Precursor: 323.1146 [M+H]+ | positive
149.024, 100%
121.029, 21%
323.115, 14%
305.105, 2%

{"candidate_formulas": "C11H19ClF4N2O2 (+0.6 ppm), C10H19F4N2O3P (+1.2 ppm), C17H14N4O3 (+2.3 ppm), C12H20F2N4S2 (-7.5 ppm), C10H19N4O6P (+9.6 ppm); 62 CHNOPSFCl formulas within 10 ppm", "formula": "C17H14N4O3", "fragments": "149.024 C8H5O3+, 121.029 C7H5O2+", "groups": "amide, benzene ring", "smiles": "n1ncn(C)c1-c1ccccc1NC(=O)c1ccc2c(c1)OCO2", "instrument": "Bruker timsTOF Pro 2", "collision_energy": "20/40/60 eV combined", "ccs": "175.3"}
